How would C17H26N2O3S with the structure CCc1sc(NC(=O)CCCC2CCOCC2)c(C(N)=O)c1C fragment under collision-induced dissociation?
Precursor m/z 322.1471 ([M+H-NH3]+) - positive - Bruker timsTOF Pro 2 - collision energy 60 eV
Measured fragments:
m/e	Abundance	label
77.039	59	C6H5+
79.054	72	C6H7+
81.070	32	C6H9+
91.054	70	C7H7+
99.014	44
106.065	81	C7H8N+
107.073	100	C7H9N+
112.022	28	C5H6NS+
113.042	27
125.029	99	C6H7NS+
140.053	38	C7H10NS+
168.048	94	C8H10NOS+
